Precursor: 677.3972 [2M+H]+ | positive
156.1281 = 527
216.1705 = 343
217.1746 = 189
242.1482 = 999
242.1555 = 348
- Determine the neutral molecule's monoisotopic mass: 338.1954
- MolecularFormula: C16H26N4O4
- Elemental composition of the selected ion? C32H53N8O8+
- What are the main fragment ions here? 242.1482 C11H20N3O3+; 216.1705 C10H22N3O2+
- Substructures: amide; imide; alcohol; tertiary amine; urea; piperazine; furan
- Structure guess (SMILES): CC(O)CN1CCN(CC(=O)NC(=O)NCc2ccco2)C(C)C1
- Identify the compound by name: 3-[(furan-2-yl)methyl]-1-{2-[4-(2-hydroxypropyl)-2-methylpiperazin-1-yl]acetyl}urea
- MS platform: Bruker timsTOF Pro 2
- CE: 60 eV
- Collision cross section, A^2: 250.7
